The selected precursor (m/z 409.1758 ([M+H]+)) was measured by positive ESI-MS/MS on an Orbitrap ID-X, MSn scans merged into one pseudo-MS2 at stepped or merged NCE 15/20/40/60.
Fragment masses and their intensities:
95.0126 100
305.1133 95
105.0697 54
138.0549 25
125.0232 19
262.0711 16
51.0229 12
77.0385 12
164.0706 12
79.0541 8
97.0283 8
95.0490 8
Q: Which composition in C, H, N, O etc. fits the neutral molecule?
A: C23H24N2O5
Q: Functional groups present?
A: amide; tertiary amine; benzene ring; piperazine; furan
Q: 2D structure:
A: c1(OC(C)c2ccccc2)coc(CN2CCN(C(=O)c3ccco3)CC2)cc1=O
